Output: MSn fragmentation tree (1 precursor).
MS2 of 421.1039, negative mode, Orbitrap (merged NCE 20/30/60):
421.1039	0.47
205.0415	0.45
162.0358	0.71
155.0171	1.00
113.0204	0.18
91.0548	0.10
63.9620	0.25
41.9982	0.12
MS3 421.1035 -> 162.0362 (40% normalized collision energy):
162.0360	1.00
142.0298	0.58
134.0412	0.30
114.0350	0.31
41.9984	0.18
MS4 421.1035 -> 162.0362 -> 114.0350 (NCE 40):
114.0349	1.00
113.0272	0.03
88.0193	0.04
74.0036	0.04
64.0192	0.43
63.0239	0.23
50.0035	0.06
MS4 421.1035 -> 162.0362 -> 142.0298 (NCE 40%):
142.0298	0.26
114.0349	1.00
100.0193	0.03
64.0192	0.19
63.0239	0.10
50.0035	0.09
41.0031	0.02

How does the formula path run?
C20H19F2N2O4S- -(C11H14FNO3S)-> C9H5FNO- -(CHFO)-> C8H4N-
C20H19F2N2O4S- -(C11H14FNO3S)-> C9H5FNO- -(FH)-> C9H4NO-
adduct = [M-H]-
formula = C20H20F2N2O4S
smiles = Cc1ccc(S(=O)(=O)CCCN2C(=O)NC(C)(c3ccc(F)cc3F)C2=O)cc1
